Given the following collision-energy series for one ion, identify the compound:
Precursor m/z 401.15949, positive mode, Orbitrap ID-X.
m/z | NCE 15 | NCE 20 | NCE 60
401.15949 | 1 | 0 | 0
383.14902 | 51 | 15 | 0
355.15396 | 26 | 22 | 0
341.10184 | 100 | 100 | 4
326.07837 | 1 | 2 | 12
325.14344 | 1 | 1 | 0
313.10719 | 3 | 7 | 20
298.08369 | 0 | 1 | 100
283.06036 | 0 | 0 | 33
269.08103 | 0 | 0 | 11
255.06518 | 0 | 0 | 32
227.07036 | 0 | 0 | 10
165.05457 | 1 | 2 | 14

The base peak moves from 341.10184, C19H17O6+, at the lowest energy to 298.08369, C17H14O5+, at the highest.
adduct	[M+H]+
fragments	383.14902 C22H23O6+, 355.15396 C21H23O5+, 341.10184 C19H17O6+, 326.07837 C18H14O6+, 313.10719 C18H17O5+, 298.08369 C17H14O5+, 283.06036 C16H11O5+, 269.08103 C16H13O4+
formula	C22H24O7
class	Phenylpropanoids and polyketides / Tannins
np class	Shikimates and Phenylpropanoids > Lignans
smiles	COC1=C(OC)C(=O)C23C(=C1)CC(C)C2(C)C(O)c1cc2c(c(OC)c13)OCO2
name	Heteroclitin G
